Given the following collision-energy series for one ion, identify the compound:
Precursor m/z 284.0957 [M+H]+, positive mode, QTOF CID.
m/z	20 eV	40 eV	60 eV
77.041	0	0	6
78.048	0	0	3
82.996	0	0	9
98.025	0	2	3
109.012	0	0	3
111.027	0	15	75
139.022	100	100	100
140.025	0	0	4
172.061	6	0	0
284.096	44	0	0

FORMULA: C13H17NO4S
SMILES: Cc1scc(C(=O)N2CCC(O)(C(=O)O)CC2)c1C
NAME: 1-(4,5-dimethylthiophene-3-carbonyl)-4-hydroxypiperidine-4-carboxylic acid
